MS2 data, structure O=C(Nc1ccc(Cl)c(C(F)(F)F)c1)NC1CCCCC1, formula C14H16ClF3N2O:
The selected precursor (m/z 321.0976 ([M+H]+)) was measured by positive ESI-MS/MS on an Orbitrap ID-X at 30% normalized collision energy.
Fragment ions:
239.0192,1.00 [C8H7ClF3N2O+]  321.0974,0.39 [C14H17ClF3N2O+]  196.0133,0.33 [C7H6ClF3N+]  83.0853,0.19 [C6H11+]  219.0131,0.13 [C8H6ClF2N2O+]  55.0541,0.08 [C4H7+]  237.0236,0.04 [C11H7ClFN2O+]  303.0850,0.03  143.0054,0.02
